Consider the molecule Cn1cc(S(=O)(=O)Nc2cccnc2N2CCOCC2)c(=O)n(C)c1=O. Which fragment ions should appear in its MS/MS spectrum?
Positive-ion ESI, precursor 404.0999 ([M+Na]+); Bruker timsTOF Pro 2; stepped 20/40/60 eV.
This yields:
Strong (over 30%): m/z 178.0976
Medium (5 to 30%): m/z 122.0699 404.1029 122.0743 160.0864 150.0684 135.0798 148.0892 120.0581
Weak (up to 5%): m/z 94.0669 134.0726
CCS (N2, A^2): 266.1
